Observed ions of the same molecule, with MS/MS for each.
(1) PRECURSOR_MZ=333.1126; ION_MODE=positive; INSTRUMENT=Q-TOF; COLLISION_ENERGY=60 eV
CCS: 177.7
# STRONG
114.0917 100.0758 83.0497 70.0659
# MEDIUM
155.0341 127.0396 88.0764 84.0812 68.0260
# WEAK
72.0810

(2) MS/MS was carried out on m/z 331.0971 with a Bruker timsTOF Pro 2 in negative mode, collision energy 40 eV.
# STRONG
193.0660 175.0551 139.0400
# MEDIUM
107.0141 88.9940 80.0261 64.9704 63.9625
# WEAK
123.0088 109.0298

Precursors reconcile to 332.1053 from 333.1126 as [M+H]+; 332.1044 from 331.0971 as [M-H]-.
{"formula": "C13H20N2O6S", "fragments": "from the [M-H]- precursor, 193.0660 C6H13N2O3S-; 175.0551 C6H11N2O2S-; 139.0400 C7H7O3-; 107.0141 C6H3O2-; 64.9704 HO2S-", "name": "methyl 5-methyl-4-{[2-(morpholin-4-yl)ethyl]sulfamoyl}furan-2-carboxylate", "smiles": "COC(=O)c1cc(S(=O)(=O)NCCN2CCOCC2)c(C)o1"}
